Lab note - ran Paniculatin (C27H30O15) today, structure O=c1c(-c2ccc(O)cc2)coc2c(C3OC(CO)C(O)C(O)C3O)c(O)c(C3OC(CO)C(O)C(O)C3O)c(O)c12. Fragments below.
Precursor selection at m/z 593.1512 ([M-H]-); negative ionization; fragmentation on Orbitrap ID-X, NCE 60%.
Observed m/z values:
(135.0447 12.8), (268.0718 8.2), (281.0438 13.5), (283.0588 12.5), (295.0591 15.6), (296.0674 24.8), (297.0750 100.0), (307.0591 10.9), (309.0742 8.8), (311.0544 12.3), (323.0533 11.7), (325.0695 39.2), (337.0692 13.0), (353.0643 57.6), (365.0642 15.8), (383.0751 23.8)
